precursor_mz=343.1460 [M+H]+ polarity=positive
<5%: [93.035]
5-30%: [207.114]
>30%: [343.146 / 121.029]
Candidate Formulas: C19H19FN2O3 (+2.2 ppm), C14H25F2O5P (-6.0 ppm), C12H24F2N4OS2 (+8.1 ppm); 66 CHNOPSFCl formulas within 10 ppm
Formula: C19H19FN2O3
Name: 2-(3-fluorophenyl)-1-[4-(3-hydroxybenzoyl)piperazin-1-yl]ethan-1-one
Smiles: O=C(Cc1cccc(F)c1)N1CCN(C(=O)c2cccc(O)c2)CC1
Instrument: Bruker timsTOF Pro 2
Collision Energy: 20 eV
Ccs: 251.1
